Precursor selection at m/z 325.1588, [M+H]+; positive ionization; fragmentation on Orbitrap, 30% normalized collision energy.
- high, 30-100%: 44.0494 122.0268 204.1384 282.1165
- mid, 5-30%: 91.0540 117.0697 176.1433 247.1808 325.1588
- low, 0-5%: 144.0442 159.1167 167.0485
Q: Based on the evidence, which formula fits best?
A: C16H24N2O3S
Q: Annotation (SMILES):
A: CN(CC(=O)N1CCCCC(c2ccccc2)C1)S(C)(=O)=O
